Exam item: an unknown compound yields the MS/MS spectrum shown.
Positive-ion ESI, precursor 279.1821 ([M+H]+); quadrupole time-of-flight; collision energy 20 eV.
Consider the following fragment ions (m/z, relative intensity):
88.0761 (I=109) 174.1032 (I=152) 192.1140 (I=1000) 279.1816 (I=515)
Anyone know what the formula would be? C14H22N4O2
Degree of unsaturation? 6
Groups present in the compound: amide; tertiary amine; morpholine; pyrimidine
Propose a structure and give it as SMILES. Cc1nccc(C(=O)NCC(C)(C)N2CCOCC2)n1
State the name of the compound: 2-methyl-N-[2-methyl-2-(morpholin-4-yl)propyl]pyrimidine-4-carboxamide
